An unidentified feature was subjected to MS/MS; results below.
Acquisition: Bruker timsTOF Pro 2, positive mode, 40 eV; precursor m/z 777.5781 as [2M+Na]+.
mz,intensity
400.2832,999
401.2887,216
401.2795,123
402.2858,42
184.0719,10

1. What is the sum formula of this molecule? C23H39NO3
2. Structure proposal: CCC(C)(C)C1CCC2(CC1)CC2C(=O)N1CCOC2(CCOCC2)CC1
